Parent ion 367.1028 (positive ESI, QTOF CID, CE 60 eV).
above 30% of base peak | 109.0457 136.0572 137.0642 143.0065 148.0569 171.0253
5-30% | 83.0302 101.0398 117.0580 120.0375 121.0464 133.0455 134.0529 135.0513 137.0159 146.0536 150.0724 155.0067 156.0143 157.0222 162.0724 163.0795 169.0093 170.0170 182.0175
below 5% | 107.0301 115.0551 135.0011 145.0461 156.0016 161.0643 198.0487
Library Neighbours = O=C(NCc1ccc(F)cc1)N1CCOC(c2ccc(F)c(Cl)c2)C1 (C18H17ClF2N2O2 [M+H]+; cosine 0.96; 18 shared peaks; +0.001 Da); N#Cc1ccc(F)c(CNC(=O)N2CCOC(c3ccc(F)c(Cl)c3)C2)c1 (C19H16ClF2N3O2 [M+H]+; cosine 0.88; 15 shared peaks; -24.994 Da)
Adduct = [M+H]+
Candidate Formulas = C18H17ClF2N2O2 (+2.4 ppm), C10H22Cl2F2N6S (-4.5 ppm), C19H10N8O (-6.1 ppm), C14H18N6O2S2 (+6.2 ppm); 139 CHNOPSFCl formulas within 10 ppm
Formula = C18H17ClF2N2O2
Smiles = O=C(NCc1ccccc1F)N1CCOC(c2ccc(F)c(Cl)c2)C1
